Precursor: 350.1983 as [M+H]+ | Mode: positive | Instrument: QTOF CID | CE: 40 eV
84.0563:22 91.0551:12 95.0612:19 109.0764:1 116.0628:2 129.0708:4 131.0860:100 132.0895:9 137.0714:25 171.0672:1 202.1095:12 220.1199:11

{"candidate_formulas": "C20H23N5O (+2.2 ppm), C16H28FNO6 (+2.7 ppm), C9H25F2N7O5 (+7.2 ppm), C17H33ClNO2P (-7.8 ppm); 29 CHNOPSFCl formulas within 10 ppm", "formula": "C20H23N5O", "fragments": "220.1199 C10H14N5O+; 202.1095 C10H12N5+; 137.0714 C7H9N2O+; 131.0860 C10H11+; 129.0708 C10H9+; 95.0612 C5H7N2+; 91.0551 C7H7+; 84.0563 C3H6N3+", "name": "3-(1-methyl-1H-pyrazol-5-yl)-N-[1-(1,2,3,4-tetrahydronaphthalen-1-yl)-1H-pyrazol-5-yl]propanamide", "smiles": "Cn1nccc1CCC(=O)Nc1ccnn1C1CCCc2ccccc21"}
